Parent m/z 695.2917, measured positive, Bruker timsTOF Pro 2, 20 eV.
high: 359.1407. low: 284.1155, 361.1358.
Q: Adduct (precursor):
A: [2M+Na]+
Q: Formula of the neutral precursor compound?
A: C17H24N2O3S
Q: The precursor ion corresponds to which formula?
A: C34H48N4NaO6S2+
